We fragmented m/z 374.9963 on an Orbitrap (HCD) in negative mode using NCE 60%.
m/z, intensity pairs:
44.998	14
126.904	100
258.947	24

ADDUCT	[M-H]-
NEUTRAL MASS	376.0032
FORMULA	C11H13IN4O3
SMILES	Nc1ncnc2c1c(I)cn2C1CC(O)C(CO)O1
